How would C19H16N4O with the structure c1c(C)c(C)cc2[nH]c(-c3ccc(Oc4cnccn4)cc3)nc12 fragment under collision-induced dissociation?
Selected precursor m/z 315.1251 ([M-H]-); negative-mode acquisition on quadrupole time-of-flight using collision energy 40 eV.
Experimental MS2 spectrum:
95.0257 [3] (C4H3N2O-);
208.1010 [11] (C14H12N2-);
235.0906 [5];
236.0956 [100] (C15H12N2O-);
246.1041 [13];
260.1194 [7];
286.1227 [2];
287.1312 [30] (C18H15N4-);
315.1261 [30] (C19H15N4O-)
CCS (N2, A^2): 184.7
